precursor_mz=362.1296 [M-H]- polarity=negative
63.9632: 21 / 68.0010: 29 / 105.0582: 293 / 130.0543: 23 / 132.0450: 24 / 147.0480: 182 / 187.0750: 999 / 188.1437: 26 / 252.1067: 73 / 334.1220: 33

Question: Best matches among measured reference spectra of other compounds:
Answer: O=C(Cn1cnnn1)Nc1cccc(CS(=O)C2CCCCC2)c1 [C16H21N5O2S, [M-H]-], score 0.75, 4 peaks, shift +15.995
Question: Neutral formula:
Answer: C16H21N5O3S
Question: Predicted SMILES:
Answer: O=C(Cn1cnnn1)Nc1cccc(CS(=O)(=O)C2CCCCC2)c1
Question: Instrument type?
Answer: Bruker timsTOF Pro 2
Question: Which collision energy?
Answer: 40 eV
Question: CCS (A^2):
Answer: 183.5
